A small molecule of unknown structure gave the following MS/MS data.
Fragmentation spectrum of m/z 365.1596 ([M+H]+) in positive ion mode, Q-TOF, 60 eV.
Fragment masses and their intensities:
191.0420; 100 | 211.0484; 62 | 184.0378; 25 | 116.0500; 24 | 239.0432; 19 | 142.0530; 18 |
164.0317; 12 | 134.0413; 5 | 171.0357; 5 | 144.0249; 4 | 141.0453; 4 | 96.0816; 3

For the [M+H]+ case the neutral comes to 365.1596 - 1.0073 = 364.1523 Da.
Mass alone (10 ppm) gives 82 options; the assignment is C18H19F3N4O, error +3.4 ppm, RDBE 10.
Fragment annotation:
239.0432 C11H6F3N2O+, loss of C7H14N2
211.0484 C10H6F3N2+, loss of C8H14N2O
191.0420 C10H5F2N2+, loss of C8H15FN2O
171.0357 C10H4FN2+, loss of C8H16F2N2O
142.0530 C9H6N2+, loss of C9H14F3N2O
116.0500 C8H6N+, loss of C10H14F3N3O
Substructures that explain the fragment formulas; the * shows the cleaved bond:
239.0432 *C(=O)c1cccc(-n2nccc2C(F)(F)F)c1
211.0484 *c1cccc(-n2nccc2C(F)(F)F)c1
142.0530 *c1cccc(-n2nccc2*)c1
Answer: C18H19F3N4O, c1(-n2nccc2C(F)(F)F)cccc(C(=O)N2CCN3CCCC3C2)c1
